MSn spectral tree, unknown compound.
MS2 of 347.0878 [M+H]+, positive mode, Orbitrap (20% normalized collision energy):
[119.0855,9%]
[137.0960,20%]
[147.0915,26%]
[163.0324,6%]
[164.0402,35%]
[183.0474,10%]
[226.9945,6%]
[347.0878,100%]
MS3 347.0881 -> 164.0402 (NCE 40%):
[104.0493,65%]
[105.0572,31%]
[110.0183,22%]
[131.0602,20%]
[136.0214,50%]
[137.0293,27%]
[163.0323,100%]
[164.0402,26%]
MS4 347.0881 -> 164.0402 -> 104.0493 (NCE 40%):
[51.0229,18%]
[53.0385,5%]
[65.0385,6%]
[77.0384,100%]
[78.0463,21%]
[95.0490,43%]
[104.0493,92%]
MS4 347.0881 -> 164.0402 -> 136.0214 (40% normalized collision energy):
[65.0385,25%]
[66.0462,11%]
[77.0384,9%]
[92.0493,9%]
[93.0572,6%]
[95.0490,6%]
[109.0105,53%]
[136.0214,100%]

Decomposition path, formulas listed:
C17H19N2O2S2+ -(C9H11O2S)-> C8H8N2S+ -(CH2N)-> C7H6NS+
Q: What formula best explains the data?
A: C17H18N2O2S2
Q: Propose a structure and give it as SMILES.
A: Cc1cc(C)c(S(=O)(=O)Nc2nc3c(C)cccc3s2)c(C)c1
